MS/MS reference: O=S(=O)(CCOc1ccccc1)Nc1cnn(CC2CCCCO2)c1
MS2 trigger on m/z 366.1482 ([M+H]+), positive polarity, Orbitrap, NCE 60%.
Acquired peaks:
above 30% of base peak: 43.0177, 79.0540, 81.0696, 83.0476, 85.0645, 96.0554. 5-30%: 69.0445, 97.0635.
